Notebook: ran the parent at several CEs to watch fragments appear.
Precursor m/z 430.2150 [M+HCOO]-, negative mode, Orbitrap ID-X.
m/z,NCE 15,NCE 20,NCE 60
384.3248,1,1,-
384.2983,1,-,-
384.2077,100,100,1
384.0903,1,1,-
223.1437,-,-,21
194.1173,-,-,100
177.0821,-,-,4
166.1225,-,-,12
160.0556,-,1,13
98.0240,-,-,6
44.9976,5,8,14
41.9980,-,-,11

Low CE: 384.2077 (C22H27FN3O2-) most intense. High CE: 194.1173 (C11H16NO2-) most intense.
What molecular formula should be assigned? C22H28FN3O2
To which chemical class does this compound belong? Indoles and derivatives / Indoles
Annotation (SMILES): c12ccc(F)cc1c(CCN1CC(C(=O)NC3CCCCCC3)CC1=O)c[nH]2
Known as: N-cycloheptyl-1-[2-(5-fluoro-1H-indol-3-yl)ethyl]-5-oxopyrrolidine-3-carboxamide
